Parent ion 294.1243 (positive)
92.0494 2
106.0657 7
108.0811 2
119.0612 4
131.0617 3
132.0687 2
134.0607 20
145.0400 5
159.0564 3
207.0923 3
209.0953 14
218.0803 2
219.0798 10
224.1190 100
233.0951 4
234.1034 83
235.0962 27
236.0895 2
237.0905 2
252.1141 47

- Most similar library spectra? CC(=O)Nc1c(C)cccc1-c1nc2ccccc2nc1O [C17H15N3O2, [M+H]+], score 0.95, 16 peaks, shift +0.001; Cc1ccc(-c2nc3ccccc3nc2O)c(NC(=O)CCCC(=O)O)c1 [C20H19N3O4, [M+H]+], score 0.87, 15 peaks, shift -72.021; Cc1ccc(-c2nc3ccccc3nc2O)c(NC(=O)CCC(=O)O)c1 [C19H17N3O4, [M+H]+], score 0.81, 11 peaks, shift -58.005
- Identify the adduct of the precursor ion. [M+H]+
- Mass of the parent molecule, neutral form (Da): 293.1164
- Which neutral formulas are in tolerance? C17H15N3O2 (+2.0 ppm), C6H18ClF2N7O2 (-2.8 ppm), C12H15F4N3O (+6.5 ppm); 27 CHNOPSFCl formulas within 10 ppm
- Best-fit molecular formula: C17H15N3O2
- List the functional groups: amide; benzene ring
- Propose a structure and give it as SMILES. CC(=O)Nc1cc(C)ccc1-c1nc2ccccc2nc1O
- MS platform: Bruker timsTOF Pro 2
- Energy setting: 40 eV
- Collision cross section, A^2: 165.9
